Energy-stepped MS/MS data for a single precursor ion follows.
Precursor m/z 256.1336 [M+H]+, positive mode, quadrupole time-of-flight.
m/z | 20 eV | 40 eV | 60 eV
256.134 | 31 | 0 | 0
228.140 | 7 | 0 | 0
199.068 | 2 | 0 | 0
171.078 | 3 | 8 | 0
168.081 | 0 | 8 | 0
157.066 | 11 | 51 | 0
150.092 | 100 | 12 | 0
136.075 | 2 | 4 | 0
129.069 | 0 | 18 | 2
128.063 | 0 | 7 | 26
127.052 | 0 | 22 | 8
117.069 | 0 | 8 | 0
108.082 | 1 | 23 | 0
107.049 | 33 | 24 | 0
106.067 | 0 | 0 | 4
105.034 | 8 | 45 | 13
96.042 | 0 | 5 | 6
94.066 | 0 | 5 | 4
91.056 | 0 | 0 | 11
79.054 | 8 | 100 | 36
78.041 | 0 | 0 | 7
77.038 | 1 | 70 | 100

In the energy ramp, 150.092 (C9H12NO+) starts as the base peak and 77.038 (C6H5+) ends as it.
1. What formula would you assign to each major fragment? 157.066 C11H9O+; 150.092 C9H12NO+; 129.069 C10H9+; 128.063 C10H8+; 108.082 C7H10N+; 107.049 C7H7O+; 105.034 C7H5O+; 79.054 C6H7+
2. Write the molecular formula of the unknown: C16H17NO2
3. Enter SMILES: O=C(CCc1ccc(-c2ccccc2)o1)NC1CC1
